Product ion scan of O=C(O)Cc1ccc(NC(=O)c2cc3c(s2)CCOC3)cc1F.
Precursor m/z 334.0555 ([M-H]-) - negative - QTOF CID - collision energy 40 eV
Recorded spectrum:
102.0347 461 C7H4N-
109.0116 999 C6H5S-
122.0415 98 C7H5FN-
139.0226 781 C7H7OS-
150.0365 575 C8H5FNO-
217.0637 33
240.0484 28 C14H10NOS-
260.0562 24 C14H11FNOS-
CCS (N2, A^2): 181.4
